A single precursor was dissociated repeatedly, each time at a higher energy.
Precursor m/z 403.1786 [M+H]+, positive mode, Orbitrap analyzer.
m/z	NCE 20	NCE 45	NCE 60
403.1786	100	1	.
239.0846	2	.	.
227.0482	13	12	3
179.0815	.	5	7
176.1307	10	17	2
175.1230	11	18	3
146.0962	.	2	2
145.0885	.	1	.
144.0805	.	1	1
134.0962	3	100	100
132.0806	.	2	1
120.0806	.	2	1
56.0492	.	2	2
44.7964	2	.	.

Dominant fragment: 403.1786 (C20H27N4O3S+) at low energy, 134.0962 (C9H12N+) at high energy.
fragments	227.0482 C9H11N2O3S+; 176.1307 C11H16N2+; 175.1230 C11H15N2+; 134.0962 C9H12N+
formula	C20H26N4O3S
smiles	Cc1ccccc1N1CCN(S(=O)(=O)c2cc3n(c2)CCCN(C)C3=O)CC1
name	2-METHYL-8-{[4-(2-METHYLPHENYL)PIPERAZIN-1-YL]SULFONYL}-1H,2H,3H,4H,5H-PYRROLO[1,2-A][1,4]DIAZEPIN-1-ONE
